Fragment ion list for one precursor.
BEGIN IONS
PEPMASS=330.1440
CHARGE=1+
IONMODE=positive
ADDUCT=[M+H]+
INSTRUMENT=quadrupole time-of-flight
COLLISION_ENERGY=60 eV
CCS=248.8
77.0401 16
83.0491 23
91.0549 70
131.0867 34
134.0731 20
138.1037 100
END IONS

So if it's [M+H]+, the molecule itself is 330.1440 - 1.0073 = 329.1367 Da.
47 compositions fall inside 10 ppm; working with C17H19N3O4 (-2.5 ppm; RDBE 10).
Diagnostic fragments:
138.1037 C7H12N3+, loss of C10H8O4
134.0731 C7H8N3+, loss of C10H12O4
131.0867 C10H11+, loss of C7H9N3O4
91.0549 C7H7+, loss of C10H13N3O4; benzyl/tropylium
83.0491 C5H7O+, loss of C12H13N3O3
Interpreted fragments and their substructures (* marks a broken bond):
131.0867 *C(C)C(*)Cc1ccccc1
91.0549 *Cc1ccccc1
Final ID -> C(=O)(O)C(Cc1ccccc1)C(C)NC(=O)c1ccc(=O)n(C)n1 | C17H19N3O4
